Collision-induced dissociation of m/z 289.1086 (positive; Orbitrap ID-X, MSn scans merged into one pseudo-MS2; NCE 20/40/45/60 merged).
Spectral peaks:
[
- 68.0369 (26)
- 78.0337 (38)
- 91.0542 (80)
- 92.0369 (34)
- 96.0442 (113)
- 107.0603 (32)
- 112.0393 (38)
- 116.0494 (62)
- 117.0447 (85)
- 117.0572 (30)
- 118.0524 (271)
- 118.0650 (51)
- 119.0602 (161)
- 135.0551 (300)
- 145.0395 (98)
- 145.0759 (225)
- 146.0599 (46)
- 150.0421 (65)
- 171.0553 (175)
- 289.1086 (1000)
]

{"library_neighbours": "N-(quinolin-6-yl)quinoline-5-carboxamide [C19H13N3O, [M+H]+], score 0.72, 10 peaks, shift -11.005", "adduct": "[M+H]+", "neutral_mass": "288.1011", "candidate_formulas": "C17H12N4O (+0.7 ppm), C13H17FO6 (+1.4 ppm), C14H13FN4O2 (-3.2 ppm), C8H21ClN4O3S (-3.4 ppm); 19 CHNOPSFCl formulas within 5 ppm", "formula": "C17H12N4O", "precursor_ion": "C17H13N4O+", "fragments": "171.0553 C10H7N2O+, 145.0759 C9H9N2+, 118.0524 C7H6N2+", "rdbe": "14", "smiles": "O=C(Nc1cnc2ccccc2c1)c1ccc2nccn2c1", "name": "N-(quinolin-3-yl)imidazo[1,2-a]pyridine-6-carboxamide"}
